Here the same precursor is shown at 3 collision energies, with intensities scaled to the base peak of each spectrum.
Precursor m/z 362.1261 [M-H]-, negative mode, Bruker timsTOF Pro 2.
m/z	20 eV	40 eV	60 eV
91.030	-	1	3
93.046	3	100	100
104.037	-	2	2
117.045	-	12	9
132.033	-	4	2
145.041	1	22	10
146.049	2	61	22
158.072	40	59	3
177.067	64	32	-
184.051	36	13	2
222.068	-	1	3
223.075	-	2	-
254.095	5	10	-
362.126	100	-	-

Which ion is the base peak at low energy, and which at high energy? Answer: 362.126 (C19H16N5O3-) and 93.046 (C5H5N2-), respectively.
Formula: C19H17N5O3
Smiles: COCc1nc2cc(NC(=O)c3cnn(-c4ccccn4)c3C)ccc2o1
